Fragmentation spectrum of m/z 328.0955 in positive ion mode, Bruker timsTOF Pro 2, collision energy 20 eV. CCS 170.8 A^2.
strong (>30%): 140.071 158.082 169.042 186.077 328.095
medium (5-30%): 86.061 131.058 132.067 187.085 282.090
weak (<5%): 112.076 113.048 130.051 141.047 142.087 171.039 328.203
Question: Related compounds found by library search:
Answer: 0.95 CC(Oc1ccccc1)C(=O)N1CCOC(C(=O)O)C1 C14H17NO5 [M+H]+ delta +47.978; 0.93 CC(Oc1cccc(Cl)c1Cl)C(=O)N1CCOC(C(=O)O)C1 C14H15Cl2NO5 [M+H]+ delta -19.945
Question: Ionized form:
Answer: [M+H]+
Question: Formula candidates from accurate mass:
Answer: C16H14ClN5O (-1.4 ppm), C15H18ClNO5 (+2.7 ppm), C10H19Cl2N5O3 (+5.3 ppm), C11H16F3N3O3S (+5.4 ppm), C15H19Cl2N3O (-7.0 ppm); 65 CHNOPSFCl formulas within 10 ppm
Question: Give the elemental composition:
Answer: C15H18ClNO5
Question: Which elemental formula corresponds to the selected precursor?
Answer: C15H19ClNO5+
Question: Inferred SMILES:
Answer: Cc1ccc(Cl)c(OC(C)C(=O)N2CCOC(C(=O)O)C2)c1
